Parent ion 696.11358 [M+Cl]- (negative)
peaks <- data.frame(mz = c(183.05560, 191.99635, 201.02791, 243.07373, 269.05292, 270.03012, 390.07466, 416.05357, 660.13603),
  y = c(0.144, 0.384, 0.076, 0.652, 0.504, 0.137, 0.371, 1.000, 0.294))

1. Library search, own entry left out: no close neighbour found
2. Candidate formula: C32H23ClF3N7O4
3. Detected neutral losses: ClH (hydrogen chloride) to 660.13603
4. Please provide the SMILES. O=C(Nc1cccc(-c2nc(-c3ccc(NC(=O)c4cccnc4)cc3Cl)no2)c1)Nc1ccc(NC(=O)C2CC2)c(C(F)(F)F)c1
5. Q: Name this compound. EGFR-IN-8
6. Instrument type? Orbitrap ID-X
7. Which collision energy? merged NCE 15/20/60
